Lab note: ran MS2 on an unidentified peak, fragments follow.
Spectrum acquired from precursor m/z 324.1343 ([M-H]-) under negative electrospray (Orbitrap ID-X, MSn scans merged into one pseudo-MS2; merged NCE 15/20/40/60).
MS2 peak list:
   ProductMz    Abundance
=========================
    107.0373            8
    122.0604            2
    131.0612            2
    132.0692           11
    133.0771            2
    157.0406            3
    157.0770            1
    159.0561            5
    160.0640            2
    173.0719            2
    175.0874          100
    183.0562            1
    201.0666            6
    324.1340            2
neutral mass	325.1426
precursor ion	C18H18N3O3-
fragments	175.0874 C10H11N2O-; 132.0692 C8H8N2-; 107.0373 C6H5NO-
formula	C18H19N3O3
rdbe	11
groups	amide, methoxy, urea, benzene ring
smiles	COc1ccc(NC(=O)Nc2ccc3c(c2)CCN3C(C)=O)cc1
name	1-(1-acetylindolin-5-yl)-3-(4-methoxyphenyl)urea
